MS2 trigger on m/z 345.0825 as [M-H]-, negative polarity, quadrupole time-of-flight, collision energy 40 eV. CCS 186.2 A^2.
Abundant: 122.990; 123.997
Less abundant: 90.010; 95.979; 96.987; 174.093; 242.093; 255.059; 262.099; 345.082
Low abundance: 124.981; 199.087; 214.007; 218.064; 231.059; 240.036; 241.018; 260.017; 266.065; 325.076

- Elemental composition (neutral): C16H15FN4O2S
- Which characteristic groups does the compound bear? amide, nitrile, benzene ring, thiazole, aryl fluoride
- Give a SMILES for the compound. c1cc(NC(=O)CC(C)C)c(F)cc1C(=O)Nc1ncc(C#N)s1
- Name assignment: N-(5-cyano-1,3-thiazol-2-yl)-3-fluoro-4-(3-methylbutanamido)benzamide
